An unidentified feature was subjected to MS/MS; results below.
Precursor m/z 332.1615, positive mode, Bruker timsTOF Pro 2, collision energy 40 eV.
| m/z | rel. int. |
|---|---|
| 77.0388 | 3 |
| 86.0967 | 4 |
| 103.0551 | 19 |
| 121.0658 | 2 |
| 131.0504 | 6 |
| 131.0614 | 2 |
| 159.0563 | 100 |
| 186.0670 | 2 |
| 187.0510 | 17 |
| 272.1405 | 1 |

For [M+H]+ the neutral molecule weighs 332.1615 - 1.0073 = 331.1542.
Against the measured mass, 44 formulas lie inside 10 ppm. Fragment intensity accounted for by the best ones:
C17H21N3O4 +3.1 ppm, 100%
C15H18FN7O -4.4 ppm, 100%
C16H24F2NO2P +8.9 ppm, 99%
Tie-break: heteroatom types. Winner C17H21N3O4 (+3.1 ppm, RDBE 9); runner-up C15H18FN7O needs more element kinds.
Identify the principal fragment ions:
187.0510 C10H7N2O2+, loss of C7H15NO2
159.0563 C9H7N2O+, loss of C8H15NO3
86.0967 C5H12N+, loss of C12H10N2O4; leucine/isoleucine immonium
Substructures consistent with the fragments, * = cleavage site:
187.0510 *C(=O)Cc1n[nH]c(=O)c2ccccc12
159.0563 *Cc1n[nH]c(=O)c2ccccc12
86.0967 *NC(*)CC(C)C
Identified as COC(=O)C(CC(C)C)NC(=O)Cc1n[nH]c(=O)c2ccccc12 (molecular formula C17H21N3O4).
